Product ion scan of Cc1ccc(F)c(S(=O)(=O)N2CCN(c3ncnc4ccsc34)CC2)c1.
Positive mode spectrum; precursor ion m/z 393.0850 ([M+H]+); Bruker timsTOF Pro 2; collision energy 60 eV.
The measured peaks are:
abundant (> 30 %): 178.044; 166.044; 165.036; 164.029; 136.009
less abundant (5–30 %): 219.070; 192.060; 187.099; 176.029; 152.029; 151.032; 150.025
CCS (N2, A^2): 186.9
